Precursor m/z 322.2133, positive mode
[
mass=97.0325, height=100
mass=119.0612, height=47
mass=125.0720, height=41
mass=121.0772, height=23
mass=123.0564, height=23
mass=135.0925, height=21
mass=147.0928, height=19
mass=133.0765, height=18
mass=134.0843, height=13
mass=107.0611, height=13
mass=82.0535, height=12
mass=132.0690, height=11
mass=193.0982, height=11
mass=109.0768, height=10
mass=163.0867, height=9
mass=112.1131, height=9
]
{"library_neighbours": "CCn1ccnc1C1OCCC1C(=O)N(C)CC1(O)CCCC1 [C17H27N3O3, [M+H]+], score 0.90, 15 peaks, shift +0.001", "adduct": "[M+H]+", "neutral_mass": "321.2052", "formula": "C17H27N3O3", "smiles": "CCn1ccnc1C1OCCC1C(=O)N(CC(C)(C)O)C1CC1", "instrument": "Bruker timsTOF Pro 2", "collision_energy": "60 eV", "ccs": "171.5"}
